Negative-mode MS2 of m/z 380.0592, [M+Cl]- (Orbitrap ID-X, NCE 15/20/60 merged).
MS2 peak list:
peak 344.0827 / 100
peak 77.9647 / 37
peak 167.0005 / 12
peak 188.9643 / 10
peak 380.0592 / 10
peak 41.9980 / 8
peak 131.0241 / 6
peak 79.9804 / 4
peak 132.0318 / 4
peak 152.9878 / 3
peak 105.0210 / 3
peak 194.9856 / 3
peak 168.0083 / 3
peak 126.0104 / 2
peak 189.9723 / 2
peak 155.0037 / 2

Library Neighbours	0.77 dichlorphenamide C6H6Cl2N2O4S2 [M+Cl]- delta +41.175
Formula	C14H20ClN3O3S
Precursor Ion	C14H20Cl2N3O3S-
Neutral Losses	ClH (hydrogen chloride) to 344.0827
Diagnostic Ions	41.9980 = cyanate
Smiles	N1(NC(=O)c2ccc(Cl)c(S(N)(=O)=O)c2)C(C)CCCC1C
Name	clopamide
